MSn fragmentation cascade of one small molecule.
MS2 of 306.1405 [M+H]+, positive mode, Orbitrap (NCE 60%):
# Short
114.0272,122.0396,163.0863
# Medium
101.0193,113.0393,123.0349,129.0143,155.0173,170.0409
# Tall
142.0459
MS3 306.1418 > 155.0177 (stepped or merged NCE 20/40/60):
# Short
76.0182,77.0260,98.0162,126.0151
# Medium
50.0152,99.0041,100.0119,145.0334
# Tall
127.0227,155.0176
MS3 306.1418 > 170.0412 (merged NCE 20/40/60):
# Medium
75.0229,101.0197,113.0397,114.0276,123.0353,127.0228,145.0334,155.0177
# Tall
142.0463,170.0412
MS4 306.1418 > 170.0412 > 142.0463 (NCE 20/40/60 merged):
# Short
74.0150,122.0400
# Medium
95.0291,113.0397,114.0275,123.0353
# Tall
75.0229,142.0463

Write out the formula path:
C16H18F2N3O+ -(C9H15N2)-> C7H3F2NO+
C16H18F2N3O+ -(C8H12N2)-> C8H6F2NO+ -(CO)-> C7H6F2N+
1. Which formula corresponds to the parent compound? C16H17F2N3O
2. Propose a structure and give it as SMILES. CN(C(=O)c1c2c(nn1C)CCCC2)c1cc(F)ccc1F
